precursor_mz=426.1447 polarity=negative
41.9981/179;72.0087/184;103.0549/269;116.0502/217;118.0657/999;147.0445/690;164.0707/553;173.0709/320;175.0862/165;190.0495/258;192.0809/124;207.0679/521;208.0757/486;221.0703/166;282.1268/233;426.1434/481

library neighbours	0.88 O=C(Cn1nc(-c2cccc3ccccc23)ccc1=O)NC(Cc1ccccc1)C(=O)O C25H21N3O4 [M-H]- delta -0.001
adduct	[M-H]-
formula	C25H21N3O4
fragments	190.0495 C10H8NO3-, 164.0707 C9H10NO2-, 147.0445 C9H7O2-, 118.0657 C8H8N-, 116.0502 C8H6N-, 103.0549 C8H7-, 72.0087 C2H2NO2-, 41.9981 CNO-
rdbe	17
smiles	O=C(Cn1nc(-c2ccc3ccccc3c2)ccc1=O)NC(Cc1ccccc1)C(=O)O
instrument	Orbitrap ID-X, MSn scans merged into one pseudo-MS2
collision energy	stepped or merged NCE 20/30/40/60
